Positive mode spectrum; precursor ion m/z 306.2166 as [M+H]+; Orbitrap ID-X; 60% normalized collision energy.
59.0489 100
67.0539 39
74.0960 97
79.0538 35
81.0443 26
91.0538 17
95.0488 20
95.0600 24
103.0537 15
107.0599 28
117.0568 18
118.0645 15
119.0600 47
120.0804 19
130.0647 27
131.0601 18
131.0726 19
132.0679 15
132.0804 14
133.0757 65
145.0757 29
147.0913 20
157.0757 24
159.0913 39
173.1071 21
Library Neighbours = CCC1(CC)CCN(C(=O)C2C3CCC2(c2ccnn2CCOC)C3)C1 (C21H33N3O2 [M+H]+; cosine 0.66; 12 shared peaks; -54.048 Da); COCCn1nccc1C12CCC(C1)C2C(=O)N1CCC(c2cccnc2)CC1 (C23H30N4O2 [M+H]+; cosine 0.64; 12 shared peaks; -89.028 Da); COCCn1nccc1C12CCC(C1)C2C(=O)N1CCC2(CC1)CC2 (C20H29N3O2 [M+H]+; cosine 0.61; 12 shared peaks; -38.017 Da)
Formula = C17H27N3O2
Smiles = CCN(CC)C(=O)C1C2CCC1(c1ccnn1CCOC)C2
Name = N,N-diethyl-1-[1-(2-methoxyethyl)-1H-pyrazol-5-yl]bicyclo[2.1.1]hexane-5-carboxamide
